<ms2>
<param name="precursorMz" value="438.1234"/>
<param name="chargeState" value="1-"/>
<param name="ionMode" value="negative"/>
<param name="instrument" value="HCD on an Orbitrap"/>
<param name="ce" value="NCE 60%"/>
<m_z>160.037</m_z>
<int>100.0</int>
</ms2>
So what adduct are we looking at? [M+Cl]-
Provide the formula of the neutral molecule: C18H24F3N3O2S
Annotated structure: O=C(NCC1(N2CCSCC2)CCOCC1)Nc1cccc(C(F)(F)F)c1
